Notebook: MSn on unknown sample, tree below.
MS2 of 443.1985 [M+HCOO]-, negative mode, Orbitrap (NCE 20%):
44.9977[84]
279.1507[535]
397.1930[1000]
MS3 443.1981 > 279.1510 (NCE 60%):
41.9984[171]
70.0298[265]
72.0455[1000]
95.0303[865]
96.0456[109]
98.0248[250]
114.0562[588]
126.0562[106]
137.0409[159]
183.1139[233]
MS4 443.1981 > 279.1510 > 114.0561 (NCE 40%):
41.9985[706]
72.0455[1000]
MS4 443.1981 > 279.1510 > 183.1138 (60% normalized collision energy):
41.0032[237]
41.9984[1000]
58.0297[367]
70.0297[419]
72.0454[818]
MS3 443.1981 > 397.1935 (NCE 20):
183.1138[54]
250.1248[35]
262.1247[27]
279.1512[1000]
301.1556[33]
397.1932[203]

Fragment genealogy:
C24H28FN2O5- -(C9H8O3)-> C15H20FN2O2- -(C10H12FN)-> C5H8NO2-
C24H28FN2O5- -(C9H8O3)-> C15H20FN2O2- -(C6H5F)-> C9H15N2O2-
C24H28FN2O5- -(CH2O2)-> C23H26FN2O3-
Formula	C23H27FN2O3
Smiles	CC(O)(CNC(=O)C1CCCN(C(=O)Cc2ccccc2)C1)c1ccc(F)cc1
